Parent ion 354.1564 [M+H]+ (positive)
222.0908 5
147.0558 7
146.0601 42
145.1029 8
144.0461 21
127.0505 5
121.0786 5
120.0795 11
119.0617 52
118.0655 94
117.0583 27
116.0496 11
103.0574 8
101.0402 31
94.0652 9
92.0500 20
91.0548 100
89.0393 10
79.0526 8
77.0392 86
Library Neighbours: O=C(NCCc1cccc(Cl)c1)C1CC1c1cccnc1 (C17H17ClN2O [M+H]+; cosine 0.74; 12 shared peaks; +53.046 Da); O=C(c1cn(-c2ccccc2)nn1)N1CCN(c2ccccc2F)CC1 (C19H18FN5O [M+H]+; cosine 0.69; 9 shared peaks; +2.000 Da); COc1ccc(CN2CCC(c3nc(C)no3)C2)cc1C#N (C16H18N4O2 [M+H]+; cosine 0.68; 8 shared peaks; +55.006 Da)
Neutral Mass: 353.1488
Candidate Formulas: C18H19N5O3 (+0.9 ppm), C13H22F3N5OS (-1.7 ppm), C12H20N9O2P (+3.9 ppm), C16H16FN9 (-6.1 ppm), C14H25ClFN3O4 (-7.5 ppm); 54 CHNOPSFCl formulas within 10 ppm
Formula: C18H19N5O3
Smiles: C#CCCC1(CCC(=O)Nc2ccc(C3CC(=O)NC(=O)N3)cc2)N=N1
Instrument: Bruker timsTOF Pro 2
Collision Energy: 60 eV
Ccs: 191.1
